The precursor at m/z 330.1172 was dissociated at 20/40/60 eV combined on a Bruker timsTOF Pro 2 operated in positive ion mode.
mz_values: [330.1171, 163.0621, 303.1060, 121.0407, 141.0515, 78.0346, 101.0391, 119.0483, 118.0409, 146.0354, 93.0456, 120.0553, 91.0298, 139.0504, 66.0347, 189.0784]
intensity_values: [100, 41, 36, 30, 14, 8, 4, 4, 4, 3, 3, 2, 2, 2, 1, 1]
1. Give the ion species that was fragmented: [M+H]+
2. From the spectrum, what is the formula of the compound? C16H13F2N5O
3. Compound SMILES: CC(NC(=O)c1ccnc(-n2cncn2)c1)c1cc(F)ccc1F
